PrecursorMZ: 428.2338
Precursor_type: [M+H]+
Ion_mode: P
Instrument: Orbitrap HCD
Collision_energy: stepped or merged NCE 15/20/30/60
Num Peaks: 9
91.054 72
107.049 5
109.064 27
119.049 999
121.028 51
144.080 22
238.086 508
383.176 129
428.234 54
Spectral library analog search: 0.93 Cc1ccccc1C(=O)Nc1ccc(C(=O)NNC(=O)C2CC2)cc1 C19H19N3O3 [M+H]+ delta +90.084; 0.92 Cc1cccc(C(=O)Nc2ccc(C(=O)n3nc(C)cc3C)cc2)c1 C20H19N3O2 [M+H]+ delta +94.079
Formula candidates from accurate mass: C20H29N9S (-0.3 ppm), C27H29N3O2 (+1.3 ppm), C17H27F2N9O2 (+2.2 ppm), C17H36ClFN5O2P (-3.3 ppm); 42 CHNOPSFCl formulas within 5 ppm
What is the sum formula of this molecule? C27H29N3O2
Precursor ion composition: C27H30N3O2+
Peak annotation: 383.176 C25H23N2O2+, 238.086 C15H12NO2+, 119.049 C8H7O+, 91.054 C7H7+
Identify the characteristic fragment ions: 91.054 = benzyl/tropylium
Resolved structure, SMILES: Cc1ccccc1C(=O)Nc1ccc(C(=O)N2CCCC(N(C)C)c3ccccc32)cc1
Proposed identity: Mozavaptan
